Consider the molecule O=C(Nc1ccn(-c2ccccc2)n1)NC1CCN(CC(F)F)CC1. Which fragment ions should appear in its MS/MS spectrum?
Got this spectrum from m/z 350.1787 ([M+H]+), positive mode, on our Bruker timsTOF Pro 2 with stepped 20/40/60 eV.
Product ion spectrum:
* 350.1796 [11%]
* 186.0668 [100%]
* 165.1205 [17%]
* 148.0939 [13%]
* 143.0610 [8%]
* 118.0657 [5%]
* 116.0501 [5%]
* 77.0391 [3%]
